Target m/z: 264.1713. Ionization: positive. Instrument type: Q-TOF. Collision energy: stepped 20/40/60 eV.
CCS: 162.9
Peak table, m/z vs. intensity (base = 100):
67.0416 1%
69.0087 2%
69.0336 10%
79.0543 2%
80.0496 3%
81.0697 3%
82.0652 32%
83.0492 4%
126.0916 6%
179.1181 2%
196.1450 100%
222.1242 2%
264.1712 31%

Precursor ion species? [M+H]+
Molecular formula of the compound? C14H21N3O2
Deduced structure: CCc1noc(CC2CCN(C(=O)C3CC3)CC2)n1
